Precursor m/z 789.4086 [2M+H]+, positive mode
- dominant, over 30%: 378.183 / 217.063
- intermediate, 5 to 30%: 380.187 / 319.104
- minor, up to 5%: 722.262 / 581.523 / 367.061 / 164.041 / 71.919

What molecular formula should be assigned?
C22H26N4O3
Peak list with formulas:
378.183 C22H24N3O3+
Identify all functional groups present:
amide, primary amine, benzene ring, pyrimidine
Candidate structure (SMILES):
CCn1c(=O)[nH]c2cc(C(=O)NCC(N)c3ccc(C(C)C)cc3)ccc2c1=O
Instrument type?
Bruker timsTOF Pro 2
Energy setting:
60 eV
Collision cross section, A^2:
230.2
